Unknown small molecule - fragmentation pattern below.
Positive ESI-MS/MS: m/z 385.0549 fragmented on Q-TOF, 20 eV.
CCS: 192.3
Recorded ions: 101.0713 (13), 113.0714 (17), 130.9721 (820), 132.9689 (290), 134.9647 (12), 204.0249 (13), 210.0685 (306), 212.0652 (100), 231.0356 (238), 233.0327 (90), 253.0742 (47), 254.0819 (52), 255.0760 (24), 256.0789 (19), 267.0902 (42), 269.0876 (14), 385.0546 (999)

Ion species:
[M+H]+
Which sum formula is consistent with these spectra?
C17H18Cl2N2O2S
Enter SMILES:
O=C(CN1CCOC(c2ccccc2Cl)C1)NCc1ccc(Cl)s1
